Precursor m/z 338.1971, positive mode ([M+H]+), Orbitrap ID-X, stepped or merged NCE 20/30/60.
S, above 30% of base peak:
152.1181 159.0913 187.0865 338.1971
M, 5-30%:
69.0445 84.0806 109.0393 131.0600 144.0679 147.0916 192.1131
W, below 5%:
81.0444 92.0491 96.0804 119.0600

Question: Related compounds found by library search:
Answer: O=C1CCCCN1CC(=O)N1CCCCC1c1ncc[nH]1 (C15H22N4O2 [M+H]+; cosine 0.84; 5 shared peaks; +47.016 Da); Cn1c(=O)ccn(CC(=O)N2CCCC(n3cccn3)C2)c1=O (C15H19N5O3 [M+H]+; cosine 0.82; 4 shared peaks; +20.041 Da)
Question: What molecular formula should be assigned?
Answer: C19H23N5O
Question: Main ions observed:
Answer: 192.1131 C10H14N3O+; 187.0865 C11H11N2O+; 159.0913 C10H11N2+; 152.1181 C8H14N3+; 147.0916 C9H11N2+; 131.0600 C8H7N2+; 84.0806 C5H10N+; 69.0445 C3H5N2+
Question: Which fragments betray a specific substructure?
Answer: 84.0806 = tetrahydropyridinium (piperidine type)
Question: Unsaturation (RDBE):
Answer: 11
Question: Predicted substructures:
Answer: amide; benzene ring; piperidine; imidazole
Question: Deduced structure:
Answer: CCc1nc2ccccc2n1CC(=O)N1CCCCC1c1ncc[nH]1
